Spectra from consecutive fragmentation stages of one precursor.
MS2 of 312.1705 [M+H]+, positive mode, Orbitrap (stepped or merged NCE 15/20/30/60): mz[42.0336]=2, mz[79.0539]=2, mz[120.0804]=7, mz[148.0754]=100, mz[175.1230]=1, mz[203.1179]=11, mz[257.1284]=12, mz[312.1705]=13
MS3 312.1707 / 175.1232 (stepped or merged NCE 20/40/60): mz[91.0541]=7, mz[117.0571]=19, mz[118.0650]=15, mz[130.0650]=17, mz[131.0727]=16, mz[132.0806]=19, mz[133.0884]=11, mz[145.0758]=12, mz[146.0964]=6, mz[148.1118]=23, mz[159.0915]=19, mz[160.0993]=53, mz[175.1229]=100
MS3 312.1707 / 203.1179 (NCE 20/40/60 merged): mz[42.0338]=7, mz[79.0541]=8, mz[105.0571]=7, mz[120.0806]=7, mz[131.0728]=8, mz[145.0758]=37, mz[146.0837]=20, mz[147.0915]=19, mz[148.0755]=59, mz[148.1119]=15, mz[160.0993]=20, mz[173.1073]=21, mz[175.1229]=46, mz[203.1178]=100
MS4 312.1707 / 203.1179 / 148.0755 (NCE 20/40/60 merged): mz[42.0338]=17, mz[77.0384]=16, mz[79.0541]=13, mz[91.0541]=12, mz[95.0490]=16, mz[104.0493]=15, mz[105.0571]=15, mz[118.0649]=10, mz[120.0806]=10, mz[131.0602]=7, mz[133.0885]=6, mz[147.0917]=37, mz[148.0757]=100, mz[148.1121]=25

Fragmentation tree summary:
C18H22N3O2+, minus C7H7NO2 gives C11H15N2+
C18H22N3O2+, minus C6H7NO gives C12H15N2O+, minus C3H5N gives C9H10NO+
- State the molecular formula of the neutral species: C18H21N3O2
- Name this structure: N,N-dimethyl-3-{3-[(2-methylpyridin-4-yl)oxy]azetidine-1-carbonyl}aniline
- What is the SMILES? Cc1cc(OC2CN(C(=O)c3cccc(N(C)C)c3)C2)ccn1
